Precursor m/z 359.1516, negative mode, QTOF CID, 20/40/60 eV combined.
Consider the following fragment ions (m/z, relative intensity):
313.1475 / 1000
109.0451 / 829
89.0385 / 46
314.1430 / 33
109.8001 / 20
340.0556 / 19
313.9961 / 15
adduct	[M+HCOO]-
neutral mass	314.1543
precursor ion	C18H20FN4O3-
fragments	313.1475 C17H18FN4O-, 109.0451 C7H6F-, 89.0385 C7H5-
neutral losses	CH2O2 (formic acid from the adduct) to 313.1475
formula	C17H19FN4O
rdbe	10
groups	amide; benzene ring; piperidine; aryl fluoride
smiles	O=C(Cc1cccc(F)c1)NC1CCCN(c2cccnn2)C1
